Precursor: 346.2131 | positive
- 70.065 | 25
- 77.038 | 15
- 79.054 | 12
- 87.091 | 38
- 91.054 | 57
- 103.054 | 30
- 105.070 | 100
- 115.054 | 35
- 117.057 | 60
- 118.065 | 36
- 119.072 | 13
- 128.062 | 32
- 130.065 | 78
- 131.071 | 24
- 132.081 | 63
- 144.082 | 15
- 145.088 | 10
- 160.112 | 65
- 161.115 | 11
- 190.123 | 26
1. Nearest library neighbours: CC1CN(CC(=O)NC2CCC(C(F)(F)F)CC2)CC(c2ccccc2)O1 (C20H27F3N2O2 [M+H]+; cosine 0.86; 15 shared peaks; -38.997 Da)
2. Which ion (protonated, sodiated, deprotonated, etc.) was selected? [M+H]+
3. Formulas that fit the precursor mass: C19H27N3O3 (+1.7 ppm), C13H28N7O2P (+4.7 ppm), C12H24FN9O2 (+6.2 ppm), C15H23N9O (+9.5 ppm); 27 CHNOPSFCl formulas within 10 ppm
4. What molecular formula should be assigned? C19H27N3O3
5. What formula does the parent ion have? C19H28N3O3+
6. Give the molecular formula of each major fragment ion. 160.112 C11H14N+; 130.065 C9H8N+; 105.070 C8H9+
7. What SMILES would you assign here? C1CN(C(C)=O)CCN1C(=O)CN1CC(c2ccccc2)OCC1C
8. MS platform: Bruker timsTOF Pro 2
9. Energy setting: 60 eV
10. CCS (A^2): 183.3
